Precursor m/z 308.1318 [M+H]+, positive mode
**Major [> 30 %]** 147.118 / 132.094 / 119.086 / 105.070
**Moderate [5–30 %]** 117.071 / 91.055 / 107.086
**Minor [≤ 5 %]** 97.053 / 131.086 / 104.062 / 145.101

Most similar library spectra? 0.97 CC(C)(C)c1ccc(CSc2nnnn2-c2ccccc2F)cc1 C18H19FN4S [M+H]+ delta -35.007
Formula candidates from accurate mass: C10H20F3NO6 (+0.8 ppm), C16H21NO3S (+1.0 ppm), C8H17F4N5O3 (-7.3 ppm), C8H18ClN9O2 (-8.7 ppm); 33 CHNOPSFCl formulas within 10 ppm
What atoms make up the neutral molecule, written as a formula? C16H21NO3S
Parent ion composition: C16H22NO3S+
What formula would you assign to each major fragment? 147.118 C11H15+, 132.094 C10H12+, 119.086 C9H11+, 117.071 C9H9+, 91.055 C7H7+
Structure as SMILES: Cc1cc(CS(=O)(=O)Cc2ccc(C(C)(C)C)cc2)on1
Instrument: Bruker timsTOF Pro 2
CE: 40 eV
CCS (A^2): 176.4
